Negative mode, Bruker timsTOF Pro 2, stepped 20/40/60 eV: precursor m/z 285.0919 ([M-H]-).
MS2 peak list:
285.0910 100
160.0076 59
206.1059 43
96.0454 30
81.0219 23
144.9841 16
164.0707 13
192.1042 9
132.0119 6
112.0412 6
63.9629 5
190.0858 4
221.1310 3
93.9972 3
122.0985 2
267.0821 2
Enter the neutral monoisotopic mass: 286.0987
Annotated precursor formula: C12H17N2O4S-
Key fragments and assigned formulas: 160.0076 C5H6NO3S-, 96.0454 C5H6NO-, 81.0219 C4H3NO-
State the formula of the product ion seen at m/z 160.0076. C5H6NO3S-
The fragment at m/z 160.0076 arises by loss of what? C7H11NO
Formula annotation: C12H18N2O4S
Unsaturation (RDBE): 5
Moieties: amide, sulfonamide, furan
In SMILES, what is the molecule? CNS(=O)(=O)c1ccc(C(=O)NCC2(C)CCC2)o1
